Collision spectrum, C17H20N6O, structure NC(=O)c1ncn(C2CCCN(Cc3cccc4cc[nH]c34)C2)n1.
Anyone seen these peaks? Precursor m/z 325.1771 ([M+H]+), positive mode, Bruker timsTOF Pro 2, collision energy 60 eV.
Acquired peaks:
#1 (130.066 100)
#2 (103.055 15)
#3 (77.040 6)
#4 (128.051 4)
CCS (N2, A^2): 175.5
